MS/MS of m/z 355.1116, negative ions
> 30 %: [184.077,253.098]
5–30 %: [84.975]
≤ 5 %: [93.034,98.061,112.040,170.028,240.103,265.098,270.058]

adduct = [M-H]-
neutral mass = 356.1195
formula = C19H20N2O3S
precursor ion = C19H19N2O3S-
fragments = 270.058 C15H12NO2S-, 253.098 C15H13N2O2-, 240.103 C15H14NO2-, 184.077 C12H10NO-, 98.061 C5H8NO-, 93.034 C6H5O-, 84.975 C3HOS-
smiles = N1(C(=O)CC)CSCC1C(=O)Nc1cccc(Oc2ccccc2)c1
instrument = Bruker timsTOF Pro 2
collision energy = 40 eV
ccs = 200.5
